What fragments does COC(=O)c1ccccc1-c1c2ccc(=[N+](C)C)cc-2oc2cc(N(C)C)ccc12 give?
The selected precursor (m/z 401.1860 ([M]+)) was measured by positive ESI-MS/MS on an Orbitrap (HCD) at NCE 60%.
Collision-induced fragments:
298.1232: 4 C21H16NO+
341.1655: 3 C23H21N2O+
357.1358: 12 C23H19NO3+
358.1444: 3 C23H20NO3+
385.1554: 100 C24H21N2O3+
386.1634: 3 C24H22N2O3+
401.1866: 48 C25H25N2O3+
